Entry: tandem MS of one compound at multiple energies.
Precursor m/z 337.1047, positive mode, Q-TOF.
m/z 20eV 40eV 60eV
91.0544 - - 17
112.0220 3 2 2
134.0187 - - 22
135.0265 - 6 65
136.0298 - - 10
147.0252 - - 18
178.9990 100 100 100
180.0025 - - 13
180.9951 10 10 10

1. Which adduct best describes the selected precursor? [M+H]+
2. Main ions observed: 178.9990 C9H7S2+
3. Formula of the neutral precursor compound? C16H20N2O2S2
4. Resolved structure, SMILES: C(NC(=O)NCCC1CCCO1)(c1cccs1)c1cccs1
